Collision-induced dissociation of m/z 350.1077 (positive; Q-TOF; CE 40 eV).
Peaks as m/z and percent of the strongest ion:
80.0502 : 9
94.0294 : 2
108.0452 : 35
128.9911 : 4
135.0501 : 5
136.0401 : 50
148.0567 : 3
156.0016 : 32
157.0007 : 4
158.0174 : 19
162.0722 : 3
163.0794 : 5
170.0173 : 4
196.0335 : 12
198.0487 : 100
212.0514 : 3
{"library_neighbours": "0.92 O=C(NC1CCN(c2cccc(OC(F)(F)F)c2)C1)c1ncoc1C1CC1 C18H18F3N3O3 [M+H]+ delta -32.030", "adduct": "[M+H]+", "candidate_formulas": "C17H17ClFN3O2 (+3.1 ppm), C10H19F4N5S2 (-3.9 ppm), C10H20FNO11 (-4.6 ppm), C11H18F3NO8 (+5.6 ppm), C18H12FN5O2 (+8.4 ppm); 85 CHNOPSFCl formulas within 10 ppm", "formula": "C17H17ClFN3O2", "fragments": "198.0487 C10H10ClFN+, 156.0016 C7H4ClFN+, 136.0401 C7H6NO2+", "smiles": "O=C(NC1CCN(c2ccc(F)c(Cl)c2)C1)c1ncoc1C1CC1", "name": "N-[1-(3-chloro-4-fluorophenyl)pyrrolidin-3-yl]-5-cyclopropyl-1,3-oxazole-4-carboxamide"}
